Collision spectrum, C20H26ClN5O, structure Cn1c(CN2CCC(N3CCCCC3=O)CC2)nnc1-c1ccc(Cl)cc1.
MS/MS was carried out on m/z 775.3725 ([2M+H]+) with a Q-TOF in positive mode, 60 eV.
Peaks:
**Intense (over 30%)** 195.150
**Moderate (5 to 30%)** 152.108 / 96.081
